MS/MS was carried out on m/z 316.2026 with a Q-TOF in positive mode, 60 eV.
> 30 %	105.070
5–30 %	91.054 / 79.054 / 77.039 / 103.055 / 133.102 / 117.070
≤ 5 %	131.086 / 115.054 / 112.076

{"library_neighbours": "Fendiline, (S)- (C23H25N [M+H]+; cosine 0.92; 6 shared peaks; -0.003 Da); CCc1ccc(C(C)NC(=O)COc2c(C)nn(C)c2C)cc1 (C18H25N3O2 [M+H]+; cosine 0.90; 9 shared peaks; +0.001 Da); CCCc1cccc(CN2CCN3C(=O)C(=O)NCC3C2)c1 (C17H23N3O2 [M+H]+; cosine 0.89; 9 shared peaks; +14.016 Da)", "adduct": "[M+H]+", "formula": "C18H25N3O2", "smiles": "n1nc(C2CN(CCc3ccc(CC)cc3)CC(C)O2)oc1C"}
